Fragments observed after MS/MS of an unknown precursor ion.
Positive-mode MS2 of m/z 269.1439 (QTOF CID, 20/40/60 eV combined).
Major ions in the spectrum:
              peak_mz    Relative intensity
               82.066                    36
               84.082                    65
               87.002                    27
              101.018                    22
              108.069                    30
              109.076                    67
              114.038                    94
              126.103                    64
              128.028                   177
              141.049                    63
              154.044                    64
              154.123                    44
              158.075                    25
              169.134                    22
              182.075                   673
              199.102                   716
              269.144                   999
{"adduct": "[M+H]+", "formula": "C12H20N4OS", "smiles": "CCCC(=O)NC1CCCN(c2nc(C)ns2)C1"}
